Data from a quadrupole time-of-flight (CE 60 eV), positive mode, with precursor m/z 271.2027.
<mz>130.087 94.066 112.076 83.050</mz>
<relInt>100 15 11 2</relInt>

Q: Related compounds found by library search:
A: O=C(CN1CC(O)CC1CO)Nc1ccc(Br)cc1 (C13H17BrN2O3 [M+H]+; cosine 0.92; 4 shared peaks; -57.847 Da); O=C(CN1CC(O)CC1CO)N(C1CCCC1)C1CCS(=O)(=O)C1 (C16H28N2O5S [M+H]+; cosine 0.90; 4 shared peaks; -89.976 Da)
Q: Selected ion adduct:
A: [M+H]+
Q: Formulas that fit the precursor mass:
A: C14H26N2O3 (+4.0 ppm), C14H26F4 (-6.1 ppm), C9H24F2N6O (-9.4 ppm), C7H23FN8O2 (+9.7 ppm); 5 CHNOPSFCl formulas within 10 ppm
Q: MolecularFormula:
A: C14H26N2O3
Q: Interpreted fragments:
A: 130.087 C6H12NO2+, 112.076 C6H10NO+, 94.066 C6H8N+
Q: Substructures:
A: amide; alcohol; tertiary amine; pyrrolidine
Q: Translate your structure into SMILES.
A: C1(O)CN(C(C)C(=O)NC2CCC(C)CC2)CC1O
Q: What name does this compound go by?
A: 2-(3,4-dihydroxypyrrolidin-1-yl)-N-(4-methylcyclohexyl)propanamide
